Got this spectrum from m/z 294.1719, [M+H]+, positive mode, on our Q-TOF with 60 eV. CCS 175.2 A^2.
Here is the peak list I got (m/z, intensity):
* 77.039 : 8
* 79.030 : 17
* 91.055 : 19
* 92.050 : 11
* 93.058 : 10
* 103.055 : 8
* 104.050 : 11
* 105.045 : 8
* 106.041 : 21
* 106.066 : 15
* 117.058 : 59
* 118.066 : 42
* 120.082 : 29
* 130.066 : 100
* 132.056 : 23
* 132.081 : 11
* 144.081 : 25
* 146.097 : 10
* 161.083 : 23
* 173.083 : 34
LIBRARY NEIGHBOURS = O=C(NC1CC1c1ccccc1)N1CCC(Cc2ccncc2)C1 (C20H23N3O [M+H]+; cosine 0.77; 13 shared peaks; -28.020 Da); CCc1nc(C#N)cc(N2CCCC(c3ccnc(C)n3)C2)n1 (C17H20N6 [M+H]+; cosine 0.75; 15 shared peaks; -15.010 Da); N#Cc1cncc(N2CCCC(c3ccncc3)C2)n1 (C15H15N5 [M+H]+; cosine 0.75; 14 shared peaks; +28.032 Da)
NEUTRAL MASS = 293.1640
CANDIDATE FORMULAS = C14H20FN5O (-1.9 ppm), C17H19N5 (+2.0 ppm), C9H23N7O2S (+4.2 ppm), C13H25ClFN3O (-8.2 ppm), C14H23N5S (-9.5 ppm); 15 CHNOPSFCl formulas within 10 ppm
FORMULA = C17H19N5
PRECURSOR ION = C17H20N5+
GROUPS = nitrile; pyridine; piperidine; pyrimidine
SMILES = CCc1nc(C#N)cc(N2CCCC(c3ccncc3)C2)n1
NAME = 2-ethyl-6-[3-(pyridin-4-yl)piperidin-1-yl]pyrimidine-4-carbonitrile
